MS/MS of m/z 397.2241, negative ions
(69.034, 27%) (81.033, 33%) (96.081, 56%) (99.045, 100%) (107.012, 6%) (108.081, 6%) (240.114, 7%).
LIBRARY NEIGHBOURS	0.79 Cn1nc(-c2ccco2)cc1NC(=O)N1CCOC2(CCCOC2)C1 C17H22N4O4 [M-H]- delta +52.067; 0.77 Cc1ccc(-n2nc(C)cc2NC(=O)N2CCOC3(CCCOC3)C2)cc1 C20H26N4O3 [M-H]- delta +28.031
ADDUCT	[M-H]-
NEUTRAL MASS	398.2318
CANDIDATE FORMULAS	C22H30N4O3 (-1.0 ppm), C17H31ClN8O (+1.1 ppm), C15H30N10OS (-2.8 ppm), C15H35N4O6P (+4.9 ppm); 28 CHNOPSFCl formulas within 5 ppm
FORMULA	C22H30N4O3
RDBE	10
SMILES	CC(C)c1ccc(Cn2nccc2NC(=O)N2CCOC3(CCCOC3)C2)cc1
INSTRUMENT	Orbitrap ID-X
COLLISION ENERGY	NCE 60
